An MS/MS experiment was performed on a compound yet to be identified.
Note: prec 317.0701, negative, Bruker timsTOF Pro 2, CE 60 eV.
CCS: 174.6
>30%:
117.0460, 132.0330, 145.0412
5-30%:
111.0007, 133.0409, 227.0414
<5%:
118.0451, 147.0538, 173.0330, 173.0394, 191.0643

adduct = [M-H]-
formula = C16H15ClN2O3
groups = ester, amide, methoxy, aniline nitrogen, benzene ring, aryl chloride
smiles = COC(=O)CNc1ccccc1NC(=O)c1ccc(Cl)cc1
